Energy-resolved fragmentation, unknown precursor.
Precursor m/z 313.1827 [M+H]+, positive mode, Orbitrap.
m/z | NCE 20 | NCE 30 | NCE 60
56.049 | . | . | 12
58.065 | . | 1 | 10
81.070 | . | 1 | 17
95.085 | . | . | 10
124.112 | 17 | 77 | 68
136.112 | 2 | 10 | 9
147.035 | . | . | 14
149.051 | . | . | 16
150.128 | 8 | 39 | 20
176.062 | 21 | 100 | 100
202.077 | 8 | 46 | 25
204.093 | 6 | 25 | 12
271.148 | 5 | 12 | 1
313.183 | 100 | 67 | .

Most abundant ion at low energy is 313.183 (C18H22FN4+); at high energy it is 176.062 (C9H7FN3+).
Product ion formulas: 271.148 C16H18FN3+; 204.093 C11H11FN3+; 202.077 C11H9FN3+; 176.062 C9H7FN3+; 150.128 C10H16N+; 149.051 C8H6FN2+; 147.035 C8H4FN2+; 136.112 C9H14N+
What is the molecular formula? C18H21FN4
Annotation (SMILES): Fc1ccc2ncnc(N3CC(N4CC5CCCC5C4)C3)c2c1
